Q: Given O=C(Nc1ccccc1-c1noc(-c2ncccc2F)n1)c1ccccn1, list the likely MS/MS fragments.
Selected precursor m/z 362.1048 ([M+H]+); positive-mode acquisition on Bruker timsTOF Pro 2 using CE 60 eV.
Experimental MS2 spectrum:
78.035:999 96.025:326[C5H3FN+] 76.019:62 98.041:54[C5H5FN+] 90.035:40 210.059:36 239.074:27[C13H8FN4+]
